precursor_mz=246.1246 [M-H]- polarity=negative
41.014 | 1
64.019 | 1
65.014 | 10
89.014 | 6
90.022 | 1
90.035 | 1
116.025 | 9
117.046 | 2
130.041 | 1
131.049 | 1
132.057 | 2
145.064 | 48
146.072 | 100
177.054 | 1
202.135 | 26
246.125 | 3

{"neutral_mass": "247.1321", "formula": "C13H17N3O2", "precursor_ion": "C13H16N3O2-", "fragments": "202.135 C12H16N3-, 146.072 C8H8N3-, 145.064 C8H7N3-", "neutral_losses": "CO2 (carbon dioxide) to 202.135", "groups": "carboxylic acid, pyridine, pyrazole", "smiles": "c1(C)cc(C(=O)O)c2c(C)nn(C(C)(C)C)c2n1", "instrument": "Orbitrap ID-X, MSn scans merged into one pseudo-MS2", "collision_energy": "merged NCE 20/30/40/60"}
